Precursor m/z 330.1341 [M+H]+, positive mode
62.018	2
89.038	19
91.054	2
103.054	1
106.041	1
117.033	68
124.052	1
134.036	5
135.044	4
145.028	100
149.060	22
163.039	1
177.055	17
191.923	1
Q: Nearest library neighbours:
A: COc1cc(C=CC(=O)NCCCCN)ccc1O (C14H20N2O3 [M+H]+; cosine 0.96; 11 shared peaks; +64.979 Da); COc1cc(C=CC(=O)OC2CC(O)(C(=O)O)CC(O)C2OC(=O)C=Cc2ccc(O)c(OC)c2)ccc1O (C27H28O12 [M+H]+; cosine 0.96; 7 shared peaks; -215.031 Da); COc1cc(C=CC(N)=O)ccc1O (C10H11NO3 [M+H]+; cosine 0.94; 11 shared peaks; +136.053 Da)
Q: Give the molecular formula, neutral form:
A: C18H19NO5
Q: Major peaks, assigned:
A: 149.060 C9H9O2+; 145.028 C9H5O2+; 117.033 C8H5O+
Q: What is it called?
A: N-Feruloyloctopamine
Q: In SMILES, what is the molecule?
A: c1(O)ccc(C(O)CNC(=O)C=Cc2ccc(O)c(OC)c2)cc1
Q: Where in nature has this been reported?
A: Solanum melongena, Caroxylon tetrandrum, Solanum tuberosum and others
Q: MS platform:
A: Orbitrap ID-X
Q: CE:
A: 60% (normalized)
